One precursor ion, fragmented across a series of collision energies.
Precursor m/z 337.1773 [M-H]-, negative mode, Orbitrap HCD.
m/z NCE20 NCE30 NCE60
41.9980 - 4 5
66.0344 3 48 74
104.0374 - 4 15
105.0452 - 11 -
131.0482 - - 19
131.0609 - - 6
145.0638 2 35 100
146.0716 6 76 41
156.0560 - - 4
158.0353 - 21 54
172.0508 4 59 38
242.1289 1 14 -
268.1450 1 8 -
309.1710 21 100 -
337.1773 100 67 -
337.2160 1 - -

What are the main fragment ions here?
105.0452 C6H5N2-; 104.0374 C6H4N2-; 66.0344 C4H4N-
Which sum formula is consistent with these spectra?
C18H22N6O
Proposed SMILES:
Cc1nnnn1-c1cccc(NC(=O)C(CC(C)C)n2cccc2)c1
